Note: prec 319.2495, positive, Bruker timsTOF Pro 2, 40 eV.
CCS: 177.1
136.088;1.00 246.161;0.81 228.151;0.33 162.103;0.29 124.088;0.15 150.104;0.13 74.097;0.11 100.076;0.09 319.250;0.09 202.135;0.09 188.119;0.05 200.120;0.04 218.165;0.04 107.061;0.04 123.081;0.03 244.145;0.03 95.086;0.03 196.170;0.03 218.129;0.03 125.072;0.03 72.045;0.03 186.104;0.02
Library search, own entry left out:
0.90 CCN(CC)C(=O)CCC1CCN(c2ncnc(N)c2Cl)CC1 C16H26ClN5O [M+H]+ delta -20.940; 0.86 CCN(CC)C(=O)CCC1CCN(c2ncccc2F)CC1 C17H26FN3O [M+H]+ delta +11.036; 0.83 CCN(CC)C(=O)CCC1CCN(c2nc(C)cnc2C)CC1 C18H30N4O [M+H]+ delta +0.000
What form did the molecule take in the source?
[M+H]+
From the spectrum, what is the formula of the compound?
C18H30N4O
What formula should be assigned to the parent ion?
C18H31N4O+
Fragmentation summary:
246.161 C14H20N3O+, 228.151 C14H18N3+, 162.103 C9H12N3+, 136.088 C7H10N3+, 124.088 C6H10N3+
Structure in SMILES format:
C1CC(CCC(=O)N(CC)CC)CCN1c1ncc(C)c(C)n1
